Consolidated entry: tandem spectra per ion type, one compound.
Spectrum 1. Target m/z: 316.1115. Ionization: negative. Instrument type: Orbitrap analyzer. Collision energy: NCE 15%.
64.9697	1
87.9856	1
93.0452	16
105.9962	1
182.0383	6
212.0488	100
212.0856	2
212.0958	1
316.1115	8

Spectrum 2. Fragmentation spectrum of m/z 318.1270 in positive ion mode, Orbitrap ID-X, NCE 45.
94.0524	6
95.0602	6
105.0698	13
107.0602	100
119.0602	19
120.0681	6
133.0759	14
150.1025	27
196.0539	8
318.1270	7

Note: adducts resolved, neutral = 317.1188 from 316.1115 as [M-H]-; 317.1197 from 318.1270 as [M+H]+.
Formula: C16H19N3O2S
Fragments: from the [M+H]+ precursor, 150.1025 C8H12N3+, 133.0759 C8H9N2+, 119.0602 C7H7N2+, 107.0602 C6H7N2+, 105.0698 C8H9+
Smiles: O=S(=O)(CCc1ccccc1)NC1CN(c2ccccn2)C1
